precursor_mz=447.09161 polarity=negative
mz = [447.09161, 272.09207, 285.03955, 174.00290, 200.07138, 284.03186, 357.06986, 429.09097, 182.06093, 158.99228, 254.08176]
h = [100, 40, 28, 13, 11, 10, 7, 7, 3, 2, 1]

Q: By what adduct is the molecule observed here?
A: [M-H]-
Q: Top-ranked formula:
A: C21H20O11
Q: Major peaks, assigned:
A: 285.03955 C15H9O6-; 284.03186 C15H8O6-
Q: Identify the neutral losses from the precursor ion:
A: C6H10O5 (an anhydrohexose) to 285.03955
Q: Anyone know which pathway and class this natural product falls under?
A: Shikimates and Phenylpropanoids / Flavonoids / Flavonols
Q: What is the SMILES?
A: OCC1OC(Oc2c(-c3ccc(O)cc3)oc3cc(O)cc(O)c3c2=O)C(O)C(O)C1O
Q: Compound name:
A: Astragalin
Q: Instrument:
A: Orbitrap ID-X
Q: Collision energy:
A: NCE 20%
